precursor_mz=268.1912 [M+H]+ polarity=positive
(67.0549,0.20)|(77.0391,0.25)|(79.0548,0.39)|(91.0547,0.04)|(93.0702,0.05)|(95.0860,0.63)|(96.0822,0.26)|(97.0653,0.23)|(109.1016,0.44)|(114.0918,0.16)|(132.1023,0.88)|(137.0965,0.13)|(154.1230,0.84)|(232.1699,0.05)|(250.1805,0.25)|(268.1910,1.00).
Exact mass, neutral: 267.1834. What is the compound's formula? C15H25NO3. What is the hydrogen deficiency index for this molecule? 4. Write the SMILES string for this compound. O=C(CC1CC2CCC1C2)NC1CC(CO)(CO)C1. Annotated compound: 2-{bicyclo[2.2.1]heptan-2-yl}-N-[3,3-bis(hydroxymethyl)cyclobutyl]acetamide. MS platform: Bruker timsTOF Pro 2. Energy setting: 20/40/60 eV combined. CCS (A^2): 168.9.
